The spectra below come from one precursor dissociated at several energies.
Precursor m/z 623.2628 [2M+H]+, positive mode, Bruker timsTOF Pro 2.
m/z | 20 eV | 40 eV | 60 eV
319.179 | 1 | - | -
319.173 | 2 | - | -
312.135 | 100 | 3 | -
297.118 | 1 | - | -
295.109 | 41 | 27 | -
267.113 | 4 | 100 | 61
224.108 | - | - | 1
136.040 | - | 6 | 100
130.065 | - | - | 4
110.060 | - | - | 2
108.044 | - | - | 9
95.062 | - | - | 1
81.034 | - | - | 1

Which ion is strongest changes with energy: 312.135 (C17H18N3O3+) at the low end, 136.040 (C7H6NO2+) at the high end.
Formula: C17H17N3O3. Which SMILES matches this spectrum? Cc1cc(C(=O)N2Cc3ccccc3CC2C(N)=O)cc(=O)[nH]1.
